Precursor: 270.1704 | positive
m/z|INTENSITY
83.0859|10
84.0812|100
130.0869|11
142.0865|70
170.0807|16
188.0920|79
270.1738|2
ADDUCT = [M+H]+
FORMULA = C14H23NO4
FRAGMENTS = 188.0920 C8H14NO4+, 170.0807 C8H12NO3+, 142.0865 C7H12NO2+, 130.0869 C6H12NO2+, 84.0812 C5H10N+, 83.0859 C6H11+
SMILES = O=C(O)C1CCCCN1C(=O)COC1CCCCC1
INSTRUMENT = Bruker timsTOF Pro 2
COLLISION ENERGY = stepped 20/40/60 eV
CCS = 165.8
